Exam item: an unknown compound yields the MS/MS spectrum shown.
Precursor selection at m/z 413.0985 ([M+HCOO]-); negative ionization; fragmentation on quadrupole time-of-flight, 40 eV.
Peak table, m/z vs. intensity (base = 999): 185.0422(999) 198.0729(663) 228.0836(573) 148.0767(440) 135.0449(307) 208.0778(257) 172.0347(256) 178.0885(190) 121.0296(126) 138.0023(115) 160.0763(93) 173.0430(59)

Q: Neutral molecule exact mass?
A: 368.1006
Q: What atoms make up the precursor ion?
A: C18H19F2N2O5S-
Q: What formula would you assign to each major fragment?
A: 228.0836 C11H12F2NO2-, 208.0778 C11H11FNO2-, 185.0422 C9H7F2O2-, 172.0347 C8H6F2O2-, 148.0767 C9H10NO-, 138.0023 C6H4NOS-, 135.0449 C8H7O2-, 121.0296 C7H5O2-
Q: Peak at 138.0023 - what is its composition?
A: C6H4NOS-
Q: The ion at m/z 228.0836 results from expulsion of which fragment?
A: C7H7NO3S
Q: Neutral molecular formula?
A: C17H18F2N2O3S
Q: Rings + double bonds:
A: 9
Q: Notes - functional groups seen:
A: urea; benzene ring; morpholine; thiophene
Q: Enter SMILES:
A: O=C(NCc1ccsc1)N1CCOC(c2cccc(OC(F)F)c2)C1
Q: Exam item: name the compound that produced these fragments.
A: 2-[3-(difluoromethoxy)phenyl]-N-[(thiophen-3-yl)methyl]morpholine-4-carboxamide
